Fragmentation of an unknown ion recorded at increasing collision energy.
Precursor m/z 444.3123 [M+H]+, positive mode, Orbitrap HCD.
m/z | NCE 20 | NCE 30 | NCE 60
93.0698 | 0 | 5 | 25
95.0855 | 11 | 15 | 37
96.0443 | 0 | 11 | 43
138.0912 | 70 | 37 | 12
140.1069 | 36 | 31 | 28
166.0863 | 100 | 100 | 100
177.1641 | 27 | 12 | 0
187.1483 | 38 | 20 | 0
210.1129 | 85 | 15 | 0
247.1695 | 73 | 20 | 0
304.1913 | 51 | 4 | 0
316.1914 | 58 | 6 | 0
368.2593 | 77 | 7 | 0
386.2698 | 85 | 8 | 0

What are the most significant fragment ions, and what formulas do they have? 386.2698 C24H36NO3+, 368.2593 C24H34NO2+, 316.1914 C19H26NO3+, 304.1913 C18H26NO3+, 247.1695 C16H23O2+, 96.0443 C5H6NO+. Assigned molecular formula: C27H41NO4. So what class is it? Organoheterocyclic compounds > Isoindoles and derivatives. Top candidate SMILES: C12C(CC(C)C)NC(=O)C13C(=O)CCC1OC(C)(C)OC1CCC(C)=CC3C=C(C)C2C.
